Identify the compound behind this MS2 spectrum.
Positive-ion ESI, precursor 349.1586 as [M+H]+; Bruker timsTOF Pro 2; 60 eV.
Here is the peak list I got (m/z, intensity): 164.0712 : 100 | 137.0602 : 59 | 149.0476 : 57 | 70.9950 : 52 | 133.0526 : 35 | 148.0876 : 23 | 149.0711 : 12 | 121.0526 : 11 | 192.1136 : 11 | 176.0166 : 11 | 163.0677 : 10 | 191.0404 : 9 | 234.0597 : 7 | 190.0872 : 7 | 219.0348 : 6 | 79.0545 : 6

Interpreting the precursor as [M+H]+ gives M = 349.1586 - 1.0073, i.e. 348.1513 Da.
We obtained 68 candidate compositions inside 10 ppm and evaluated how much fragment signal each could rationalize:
C18H24N2O3S +1.6 ppm, 100%
C13H19F3N6O2 -2.4 ppm, 94%
C13H25ClN6OS +4.1 ppm, 94%
C15H22F2N2O5 +4.7 ppm, 94%
Assigned: C18H24N2O3S; ppm error +1.6; rings + double bonds 8.
Proposed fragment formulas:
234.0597 C12H12NO2S+, loss of C6H13NO
219.0348 C11H9NO2S+, loss of C7H16NO
191.0404 C10H9NOS+, loss of C8H16NO2
176.0166 C9H6NOS+, loss of C9H19NO2
137.0602 C8H9O2+, loss of C10H16N2OS
Spectrum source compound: COc1ccc(-c2nc(CN3CC(C)OC(C)C3)cs2)c(OC)c1, C18H24N2O3S.
